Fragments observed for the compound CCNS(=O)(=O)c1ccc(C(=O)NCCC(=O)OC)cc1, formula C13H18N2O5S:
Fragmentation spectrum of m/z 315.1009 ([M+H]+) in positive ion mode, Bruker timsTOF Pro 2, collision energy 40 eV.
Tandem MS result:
m/z	212.0380	148.0766	121.0291	120.0815	105.0340	93.0358	77.0391	75.0230
Abund	94	100	29	13	10	3	4	3
ion	C9H10NO3S+	C9H10NO+	-	C8H10N+	C7H5O+	-	C6H5+	C6H3+
CCS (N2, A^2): 177.4
